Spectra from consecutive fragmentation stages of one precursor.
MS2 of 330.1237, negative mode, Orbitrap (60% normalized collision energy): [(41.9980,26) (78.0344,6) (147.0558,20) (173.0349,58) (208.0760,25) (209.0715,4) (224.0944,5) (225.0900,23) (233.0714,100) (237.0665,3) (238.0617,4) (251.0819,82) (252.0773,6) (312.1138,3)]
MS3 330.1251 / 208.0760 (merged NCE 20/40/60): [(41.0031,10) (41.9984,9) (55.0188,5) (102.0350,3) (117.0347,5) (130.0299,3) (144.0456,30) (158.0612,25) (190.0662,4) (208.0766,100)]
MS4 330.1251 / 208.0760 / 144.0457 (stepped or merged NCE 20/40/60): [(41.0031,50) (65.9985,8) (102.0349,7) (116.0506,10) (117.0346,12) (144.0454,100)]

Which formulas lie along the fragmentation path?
C20H16N3O2-, minus C6H6N2O gives C14H10NO-
{"adduct": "[M-H]-", "formula": "C20H17N3O2", "smiles": "Cc1cc(NC(=O)c2ccncc2)ccc1NC(=O)c1ccccc1"}
